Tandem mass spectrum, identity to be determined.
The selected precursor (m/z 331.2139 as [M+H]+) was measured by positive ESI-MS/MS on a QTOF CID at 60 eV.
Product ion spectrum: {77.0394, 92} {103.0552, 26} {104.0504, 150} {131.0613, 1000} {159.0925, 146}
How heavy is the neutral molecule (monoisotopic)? 330.2056
Formula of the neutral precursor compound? C18H26N4O2
Sum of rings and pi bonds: 8
Proposed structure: CCn1nc(CN2CCCC(O)(CC(=O)NC)C2)c2ccccc21
